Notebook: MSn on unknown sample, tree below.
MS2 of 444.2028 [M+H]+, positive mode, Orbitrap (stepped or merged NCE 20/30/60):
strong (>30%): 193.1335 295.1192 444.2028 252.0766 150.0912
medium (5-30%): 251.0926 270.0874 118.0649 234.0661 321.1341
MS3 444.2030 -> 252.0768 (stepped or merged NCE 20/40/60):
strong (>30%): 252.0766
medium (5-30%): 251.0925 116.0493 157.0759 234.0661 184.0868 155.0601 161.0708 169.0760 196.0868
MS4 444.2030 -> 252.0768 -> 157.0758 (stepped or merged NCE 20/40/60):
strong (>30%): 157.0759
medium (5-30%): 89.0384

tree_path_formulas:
C25H26N5O3+ -(C11H16N2O)-> C14H10N3O2+ -(C4HNO2)-> C10H9N2+
1. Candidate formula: C25H25N5O3
2. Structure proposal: COc1ccccc1N1CCN(C(=O)c2c[nH]c3c(c(C)nn3-c3ccccc3)c2=O)CC1
